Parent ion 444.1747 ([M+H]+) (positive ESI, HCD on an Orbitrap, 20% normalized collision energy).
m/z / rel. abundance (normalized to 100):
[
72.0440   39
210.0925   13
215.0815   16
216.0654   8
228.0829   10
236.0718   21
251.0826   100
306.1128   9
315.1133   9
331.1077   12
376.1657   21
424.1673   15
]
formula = C23H23F2N3O4
smiles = COc1cccc(C2(c3noc(C(F)(F)c4ccccc4OCC(=O)N(C)C)n3)CC2)c1
